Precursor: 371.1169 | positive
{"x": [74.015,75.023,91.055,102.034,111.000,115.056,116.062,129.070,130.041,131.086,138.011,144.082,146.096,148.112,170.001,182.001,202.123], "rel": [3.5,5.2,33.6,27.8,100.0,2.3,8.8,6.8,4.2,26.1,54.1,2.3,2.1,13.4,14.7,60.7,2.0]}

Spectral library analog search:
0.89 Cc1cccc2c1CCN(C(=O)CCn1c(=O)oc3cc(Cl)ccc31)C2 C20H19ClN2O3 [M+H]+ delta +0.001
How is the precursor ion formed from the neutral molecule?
[M+H]+
Which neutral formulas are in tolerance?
C20H19ClN2O3 (+3.3 ppm), C17H23ClN2O3S (-5.9 ppm), C11H18F3N6O3P (-9.1 ppm); 126 CHNOPSFCl formulas within 10 ppm
What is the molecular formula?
C20H19ClN2O3
Do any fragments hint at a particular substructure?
91.055 = benzyl/tropylium
Functional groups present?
amide, benzene ring, aryl chloride
Assigned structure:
CC1Cc2ccccc2CN1C(=O)CCn1c(=O)oc2cc(Cl)ccc21
Instrument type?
Bruker timsTOF Pro 2
Which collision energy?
60 eV
Collision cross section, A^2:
190.4
